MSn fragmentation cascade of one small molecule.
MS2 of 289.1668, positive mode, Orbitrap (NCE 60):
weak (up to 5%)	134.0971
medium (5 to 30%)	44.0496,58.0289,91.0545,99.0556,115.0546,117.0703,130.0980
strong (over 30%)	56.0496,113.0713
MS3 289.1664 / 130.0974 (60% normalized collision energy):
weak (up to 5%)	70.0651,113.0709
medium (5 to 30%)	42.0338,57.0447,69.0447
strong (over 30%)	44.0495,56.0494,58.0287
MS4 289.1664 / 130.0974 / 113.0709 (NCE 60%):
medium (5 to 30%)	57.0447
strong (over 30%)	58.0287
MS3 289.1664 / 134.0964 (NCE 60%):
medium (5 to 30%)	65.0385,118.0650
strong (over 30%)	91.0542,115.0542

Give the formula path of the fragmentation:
C15H21N4O2+, minus C10H9NO gives C5H12N3O+, minus H3N gives C5H9N2O+
C15H21N4O2+, minus C6H9N3O2 gives C9H12N+
- Precursor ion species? [M+H]+
- Top-ranked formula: C15H20N4O2
- Connectivity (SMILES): CNC(=O)NC1CN(C(=O)NC2CC2c2ccccc2)C1
